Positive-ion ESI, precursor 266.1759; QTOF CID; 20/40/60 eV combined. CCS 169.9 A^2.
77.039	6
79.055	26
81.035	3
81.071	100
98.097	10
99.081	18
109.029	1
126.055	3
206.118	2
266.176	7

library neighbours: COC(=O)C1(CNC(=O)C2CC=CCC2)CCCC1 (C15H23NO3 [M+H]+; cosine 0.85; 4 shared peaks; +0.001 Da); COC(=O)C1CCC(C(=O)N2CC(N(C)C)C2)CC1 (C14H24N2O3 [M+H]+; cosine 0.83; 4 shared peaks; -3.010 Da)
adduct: [M+H]+
formula: C15H23NO3
smiles: CC(C)OC1CC(NC(=O)Cc2ccoc2)C1(C)C
